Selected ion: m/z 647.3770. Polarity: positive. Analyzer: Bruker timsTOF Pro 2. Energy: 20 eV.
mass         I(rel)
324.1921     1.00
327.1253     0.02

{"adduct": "[2M+H]+", "neutral_mass": "323.1845", "formula": "C16H25N3O4", "fragments": "324.1921 C16H26N3O4+"}
